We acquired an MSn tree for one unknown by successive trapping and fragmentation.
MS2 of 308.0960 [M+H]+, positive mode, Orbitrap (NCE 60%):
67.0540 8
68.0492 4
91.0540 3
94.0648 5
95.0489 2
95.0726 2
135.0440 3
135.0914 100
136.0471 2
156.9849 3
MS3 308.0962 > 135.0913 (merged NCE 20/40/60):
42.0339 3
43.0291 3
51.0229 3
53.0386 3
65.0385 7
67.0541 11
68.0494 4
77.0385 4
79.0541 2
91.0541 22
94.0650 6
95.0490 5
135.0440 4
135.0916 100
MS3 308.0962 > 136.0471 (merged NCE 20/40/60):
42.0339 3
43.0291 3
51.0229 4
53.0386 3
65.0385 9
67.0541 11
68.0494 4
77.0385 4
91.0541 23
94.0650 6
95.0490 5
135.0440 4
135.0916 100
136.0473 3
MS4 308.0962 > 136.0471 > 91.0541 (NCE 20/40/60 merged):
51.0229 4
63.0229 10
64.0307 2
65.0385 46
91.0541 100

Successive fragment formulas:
C15H16ClFN3O+ -(C7H5ClFNO)-> C8H11N2+
Which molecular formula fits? C15H15ClFN3O. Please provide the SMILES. C1CC1c1cc(CNC(=O)c2c(F)cccc2Cl)nn1C.
